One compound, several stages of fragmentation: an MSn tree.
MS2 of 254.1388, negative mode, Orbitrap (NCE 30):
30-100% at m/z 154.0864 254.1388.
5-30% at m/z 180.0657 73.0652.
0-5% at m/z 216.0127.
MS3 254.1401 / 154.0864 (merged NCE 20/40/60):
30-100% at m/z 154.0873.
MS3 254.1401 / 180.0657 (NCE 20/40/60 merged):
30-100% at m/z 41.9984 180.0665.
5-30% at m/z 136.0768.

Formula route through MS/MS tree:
C13H20NO4-, minus C5H8O2 gives C8H12NO2-
C13H20NO4-, minus C4H10O gives C9H10NO3-
What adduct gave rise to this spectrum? [M-H]-. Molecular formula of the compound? C13H21NO4. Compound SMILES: CC(C)(C)OC(=O)N1CCC2(CC1)CC2C(=O)O.
